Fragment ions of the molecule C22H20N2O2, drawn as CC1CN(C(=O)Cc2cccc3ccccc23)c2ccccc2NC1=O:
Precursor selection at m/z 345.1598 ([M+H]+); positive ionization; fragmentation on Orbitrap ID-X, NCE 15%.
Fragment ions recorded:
mz,intensity,formula
141.0700,42,C11H9+
159.0917,50,C10H11N2+
177.1023,999,C10H13N2O+
259.1232,80,C18H15N2+
327.1494,42,C22H19N2O+
345.1597,189,C22H21N2O2+
